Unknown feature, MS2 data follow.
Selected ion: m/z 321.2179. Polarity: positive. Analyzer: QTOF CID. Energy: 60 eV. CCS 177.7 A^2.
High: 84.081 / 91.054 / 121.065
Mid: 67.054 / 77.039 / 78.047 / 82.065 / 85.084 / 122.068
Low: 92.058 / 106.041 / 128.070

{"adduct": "[M+H]+", "neutral_mass": "320.2100", "precursor_ion": "C18H29N2O3+", "fragments": "128.070 C6H10NO2+; 121.065 C8H9O+; 91.054 C7H7+; 84.081 C5H10N+; 82.065 C5H8N+; 78.047 C6H6+; 77.039 C6H5+; 67.054 C5H7+", "diagnostic_ions": "91.054 = benzyl/tropylium, 84.081 = tetrahydropyridinium (piperidine type), 77.039 = phenyl", "formula": "C18H28N2O3", "rdbe": "6", "groups": "methoxy; urea; benzene ring; piperidine", "smiles": "CCOC1CCN(C(=O)NC(C)Cc2cccc(OC)c2)CC1"}
